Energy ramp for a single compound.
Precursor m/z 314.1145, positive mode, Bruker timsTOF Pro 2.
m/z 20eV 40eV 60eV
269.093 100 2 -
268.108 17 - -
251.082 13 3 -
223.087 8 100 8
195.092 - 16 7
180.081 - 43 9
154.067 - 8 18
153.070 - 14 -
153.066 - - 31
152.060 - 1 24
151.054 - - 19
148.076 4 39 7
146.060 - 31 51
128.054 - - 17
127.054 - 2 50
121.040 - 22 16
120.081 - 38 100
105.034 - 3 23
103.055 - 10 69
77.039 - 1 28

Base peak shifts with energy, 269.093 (C15H13N2O3+) first, then 120.081 (C8H10N+) at the top of the ramp.
{"adduct": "[M+H]+", "fragments": "269.093 C15H13N2O3+, 268.108 C15H14N3O2+, 251.082 C15H11N2O2+, 223.087 C14H11N2O+, 195.092 C13H11N2+, 148.076 C9H10NO+, 146.060 C9H8NO+, 121.040 C6H5N2O+", "formula": "C16H15N3O4", "smiles": "CC(NC(=O)c1ccc(C(=O)O)nc1)(C(N)=O)c1ccccc1", "name": "5-[(1-carbamoyl-1-phenylethyl)carbamoyl]pyridine-2-carboxylic acid"}
